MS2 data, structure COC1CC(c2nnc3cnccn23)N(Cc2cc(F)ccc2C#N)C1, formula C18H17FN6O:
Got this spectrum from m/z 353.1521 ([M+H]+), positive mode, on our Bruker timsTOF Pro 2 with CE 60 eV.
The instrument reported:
107.0297 11 C7H4F+
121.0516 2
134.0408 100 C8H5FN+
157.0454 7
174.0716 3 C11H9FN+
181.0768 2
184.0565 32 C12H7FN+
185.0638 24 C12H8FN+
199.0676 6 C12H8FN2+
200.0752 30 C12H9FN2+
201.0831 53 C12H10FN2+
